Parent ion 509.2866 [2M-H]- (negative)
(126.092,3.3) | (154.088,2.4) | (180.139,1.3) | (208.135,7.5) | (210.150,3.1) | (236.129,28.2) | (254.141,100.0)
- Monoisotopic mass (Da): 255.1471
- Which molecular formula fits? C13H21NO4
- Write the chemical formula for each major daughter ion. 254.141 C13H20NO4-; 236.129 C13H18NO3-; 208.135 C12H18NO2-
- Which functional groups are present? carboxylic acid, amide, alcohol
- Best-matching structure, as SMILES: O=C(O)C1CCCC(C(=O)NCC2(CO)CC2)C1
- MS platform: Bruker timsTOF Pro 2
- Energy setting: 20/40/60 eV combined
- Collision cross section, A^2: 223.4
